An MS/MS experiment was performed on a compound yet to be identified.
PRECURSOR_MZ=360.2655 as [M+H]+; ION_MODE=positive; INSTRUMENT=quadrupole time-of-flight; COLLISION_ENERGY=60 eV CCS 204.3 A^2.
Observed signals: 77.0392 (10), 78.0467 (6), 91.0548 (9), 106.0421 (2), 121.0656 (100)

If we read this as [M+H]+, the neutral should be 360.2655 - 1.0073 = 359.2582 Da.
Elemental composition C21H33N3O2 (+2.6 ppm, RDBE 7), picked from 14 formulas within 10 ppm.
Here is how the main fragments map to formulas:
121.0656 C8H9O+, loss of C13H25N3O; methoxybenzyl
91.0548 C7H7+, loss of C14H27N3O2; benzyl/tropylium
78.0467 C6H6+, loss of C15H28N3O2
77.0392 C6H5+, loss of C15H29N3O2; phenyl
For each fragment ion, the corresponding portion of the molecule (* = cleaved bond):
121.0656 *Cc1ccc(OC)cc1
91.0548 *Cc1ccc(*)cc1
78.0467 *c1ccc(*)cc1
77.0392 *c1ccc(*)cc1
It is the C21H33N3O2 compound drawn as COc1ccc(CN2CCN(CCC(=O)NC3CCCCC3)CC2)cc1.
